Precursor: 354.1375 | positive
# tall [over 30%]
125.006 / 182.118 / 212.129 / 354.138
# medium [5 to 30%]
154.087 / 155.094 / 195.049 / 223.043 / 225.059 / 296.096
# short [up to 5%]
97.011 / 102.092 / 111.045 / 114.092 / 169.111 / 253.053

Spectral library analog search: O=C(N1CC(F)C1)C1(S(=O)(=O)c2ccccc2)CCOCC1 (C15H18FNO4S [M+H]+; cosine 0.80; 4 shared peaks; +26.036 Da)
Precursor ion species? [M+H]+
What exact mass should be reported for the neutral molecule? 353.1297
So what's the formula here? C17H23NO5S
Annotated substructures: amide, sulfone, benzene ring, morpholine
Suggested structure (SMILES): CC1COCCN1C(=O)C1(S(=O)(=O)c2ccccc2)CCOCC1
Which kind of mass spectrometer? Bruker timsTOF Pro 2
Which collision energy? 20 eV
Collision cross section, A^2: 172.6
